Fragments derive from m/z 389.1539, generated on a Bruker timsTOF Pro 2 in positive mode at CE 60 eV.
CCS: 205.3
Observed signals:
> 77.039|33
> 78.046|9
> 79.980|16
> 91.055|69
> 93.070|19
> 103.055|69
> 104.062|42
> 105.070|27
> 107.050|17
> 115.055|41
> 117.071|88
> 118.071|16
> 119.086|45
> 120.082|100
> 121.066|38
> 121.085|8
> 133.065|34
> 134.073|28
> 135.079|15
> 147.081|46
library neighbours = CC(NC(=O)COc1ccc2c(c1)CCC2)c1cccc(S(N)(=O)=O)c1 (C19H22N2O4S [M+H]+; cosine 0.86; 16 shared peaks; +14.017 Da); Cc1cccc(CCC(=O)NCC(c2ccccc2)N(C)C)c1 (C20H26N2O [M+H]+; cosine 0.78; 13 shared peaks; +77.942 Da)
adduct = [M+H]+
neutral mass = 388.1457
formula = C20H24N2O4S
diagnostic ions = 91.055 = benzyl/tropylium, 77.039 = phenyl
smiles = C1CCc2cc(OCC(=O)N(C)C(C)c3ccc(S(N)(=O)=O)cc3)ccc21
